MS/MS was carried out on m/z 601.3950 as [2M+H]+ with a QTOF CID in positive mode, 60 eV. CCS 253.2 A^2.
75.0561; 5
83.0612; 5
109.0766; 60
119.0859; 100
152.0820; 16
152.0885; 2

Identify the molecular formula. C17H24N4O. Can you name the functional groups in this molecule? urea, benzene ring, pyrazole. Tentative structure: Cc1ccc(C(C)N(C)C(=O)NC(C)c2cnn(C)c2)cc1.
